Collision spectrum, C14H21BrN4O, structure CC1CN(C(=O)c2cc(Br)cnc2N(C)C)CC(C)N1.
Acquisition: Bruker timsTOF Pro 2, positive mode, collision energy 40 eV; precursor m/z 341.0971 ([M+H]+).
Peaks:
       MZ    height       Ion
 119.0609         8   C7H7N2+
 120.0683         4   C7H8N2+
 155.9451         9  C5H3BrN+
 157.9602         4  C5H5BrN+
 169.9609         6  C6H5BrN+
 198.9870        26 C7H8BrN2+
 226.9821       100 C8H8BrN2O+
